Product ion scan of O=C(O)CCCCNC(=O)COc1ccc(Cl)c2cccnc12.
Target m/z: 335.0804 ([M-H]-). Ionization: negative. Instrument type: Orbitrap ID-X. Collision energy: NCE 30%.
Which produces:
[335.0801, 3](C16H16ClN2O4-) [277.0743, 8](C14H14ClN2O2-) [267.0881, 3] [235.0273, 38](C11H8ClN2O2-) [192.0216, 11](C10H7ClNO-) [178.0058, 100](C9H5ClNO-) [177.0218, 37] [116.0712, 5](C5H10NO2-) [98.0606, 7](C5H8NO-) [81.0452, 3]
